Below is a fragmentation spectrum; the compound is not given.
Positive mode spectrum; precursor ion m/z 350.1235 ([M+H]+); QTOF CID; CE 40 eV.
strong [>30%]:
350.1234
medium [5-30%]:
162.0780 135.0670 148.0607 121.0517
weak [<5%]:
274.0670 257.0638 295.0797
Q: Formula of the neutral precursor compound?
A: C16H14F3N5O
Q: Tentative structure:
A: FC(F)(F)c1ccccc1C1CN(c2ncnc3[nH]ncc23)CCO1
Q: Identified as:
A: 4-{1H-pyrazolo[3,4-d]pyrimidin-4-yl}-2-[2-(trifluoromethyl)phenyl]morpholine
